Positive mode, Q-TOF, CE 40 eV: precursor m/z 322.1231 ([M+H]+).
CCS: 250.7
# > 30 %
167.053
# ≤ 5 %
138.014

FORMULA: C15H19N3O3S
FRAGMENTS: 167.053 C9H11OS+
SMILES: CCCc1cc(C(=O)N2CCOCC2c2ncon2)sc1C
